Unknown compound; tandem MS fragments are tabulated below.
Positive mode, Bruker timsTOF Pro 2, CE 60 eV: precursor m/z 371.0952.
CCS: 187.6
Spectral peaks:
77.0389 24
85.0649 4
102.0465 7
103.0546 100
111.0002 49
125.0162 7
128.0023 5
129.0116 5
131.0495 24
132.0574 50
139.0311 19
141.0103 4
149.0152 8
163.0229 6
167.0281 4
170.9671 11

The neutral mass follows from [M+H]+ as 371.0952 - 1.0073 = 370.0879 Da.
10 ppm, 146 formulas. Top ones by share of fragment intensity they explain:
C11H20FN4O5PS +0.9 ppm, 100%
C11H18ClF2N6O2P -1.7 ppm, 100%
C15H19ClN4O3S +3.5 ppm, 100%
Coverage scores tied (C15H19ClN4O3S, C11H20FN4O5PS); formula set to C15H19ClN4O3S (+3.5 ppm, RDBE 8).
Product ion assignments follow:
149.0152 C9H6Cl+, loss of C6H14N4O3S
139.0311 C8H8Cl+, loss of C7H12N4O3S
131.0495 C9H7O+, loss of C6H13ClN4O2S
111.0002 C6H4Cl+, loss of C9H16N4O3S
103.0546 C8H7+, loss of C7H13ClN4O3S
102.0465 C8H6+, loss of C7H14ClN4O3S
77.0389 C6H5+, loss of C9H15ClN4O3S; phenyl
Product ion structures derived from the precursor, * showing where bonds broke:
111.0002 *c1ccc(Cl)cc1
77.0389 *c1ccc(*)cc1
Structure: OC(COc1ccc(Cl)cc1)CSc1nnnn1CC1CCCO1 (C15H19ClN4O3S).
